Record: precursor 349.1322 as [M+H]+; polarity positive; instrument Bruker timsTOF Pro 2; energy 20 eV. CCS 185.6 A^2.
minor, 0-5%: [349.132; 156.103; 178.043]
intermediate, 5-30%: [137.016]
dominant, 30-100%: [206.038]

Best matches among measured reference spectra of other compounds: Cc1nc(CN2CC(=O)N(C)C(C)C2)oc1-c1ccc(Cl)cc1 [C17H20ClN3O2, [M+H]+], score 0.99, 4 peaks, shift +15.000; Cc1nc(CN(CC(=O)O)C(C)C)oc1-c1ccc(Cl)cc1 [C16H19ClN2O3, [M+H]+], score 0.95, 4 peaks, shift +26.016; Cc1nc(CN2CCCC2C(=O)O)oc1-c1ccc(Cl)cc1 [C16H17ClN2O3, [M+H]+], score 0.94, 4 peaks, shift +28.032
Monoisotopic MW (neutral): 348.1241
Molecular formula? C18H21ClN2O3
Rings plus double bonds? 9
Functional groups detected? carboxylic acid; tertiary amine; benzene ring; aryl chloride
Structure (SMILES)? n1c(CN(C2CCC2)C(C)C(=O)O)oc(-c2ccc(Cl)cc2)c1C
